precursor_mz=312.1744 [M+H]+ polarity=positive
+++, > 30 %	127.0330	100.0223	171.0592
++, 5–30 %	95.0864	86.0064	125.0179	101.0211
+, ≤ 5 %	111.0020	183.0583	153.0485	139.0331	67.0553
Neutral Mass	311.1667
Formula	C15H25N3O2S
Smiles	OC1(CNCc2cnc(N3CCOCC3)s2)CCCCC1
Instrument	Bruker timsTOF Pro 2
Collision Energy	60 eV
Ccs	180.4
